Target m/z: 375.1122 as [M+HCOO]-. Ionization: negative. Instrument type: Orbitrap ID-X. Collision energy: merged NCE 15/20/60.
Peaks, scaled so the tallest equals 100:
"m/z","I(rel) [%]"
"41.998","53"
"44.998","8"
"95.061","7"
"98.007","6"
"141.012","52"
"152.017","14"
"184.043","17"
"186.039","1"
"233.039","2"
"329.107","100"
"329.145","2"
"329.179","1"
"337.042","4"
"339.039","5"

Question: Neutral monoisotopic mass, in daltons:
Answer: 330.1150
Question: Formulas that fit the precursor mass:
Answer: C11H19ClN8S (-0.6 ppm), C15H22O6S (+0.9 ppm), C16H18N4O2S (-3.2 ppm), C14H12F2N8 (-3.9 ppm), C8H20ClFN8OS (-4.1 ppm); 32 CHNOPSFCl formulas within 5 ppm
Question: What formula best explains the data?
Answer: C16H18N4O2S
Question: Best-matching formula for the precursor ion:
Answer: C17H19N4O4S-
Question: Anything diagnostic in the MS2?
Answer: 41.998 = cyanate
Question: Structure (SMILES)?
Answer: Cc1cc(C)n(C(CNC(=O)Nc2cccs2)c2ccco2)n1
